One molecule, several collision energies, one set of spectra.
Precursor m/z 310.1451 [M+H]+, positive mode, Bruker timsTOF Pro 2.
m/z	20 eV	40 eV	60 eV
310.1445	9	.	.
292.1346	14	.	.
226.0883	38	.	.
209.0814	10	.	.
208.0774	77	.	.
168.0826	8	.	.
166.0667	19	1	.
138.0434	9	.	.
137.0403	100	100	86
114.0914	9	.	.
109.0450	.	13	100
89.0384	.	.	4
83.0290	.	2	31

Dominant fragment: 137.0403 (C8H6FO+) at low energy, 109.0450 (C7H6F+) at high energy.
Q: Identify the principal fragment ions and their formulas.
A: 292.1346 C16H19FNO3+, 226.0883 C11H13FNO3+, 208.0774 C11H11FNO2+, 166.0667 C9H9FNO+, 137.0403 C8H6FO+, 109.0450 C7H6F+
Q: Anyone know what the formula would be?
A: C16H20FNO4
Q: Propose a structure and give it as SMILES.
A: Cc1ccc(F)c(C(=O)N(CCC(=O)O)C2CCOCC2)c1
